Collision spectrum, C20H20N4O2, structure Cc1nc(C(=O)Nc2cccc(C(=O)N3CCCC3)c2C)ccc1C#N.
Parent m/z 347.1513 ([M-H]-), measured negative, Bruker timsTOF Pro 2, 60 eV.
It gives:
strong (>30%): 117.046 [C7H5N2-] 231.080
medium (5-30%): 114.036 [C8H4N-] 166.041 180.071 208.063 220.088 [C14H10N3-] 230.082 232.090 [C15H10N3-] 329.142 [C20H17N4O-]
CCS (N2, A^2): 194.6
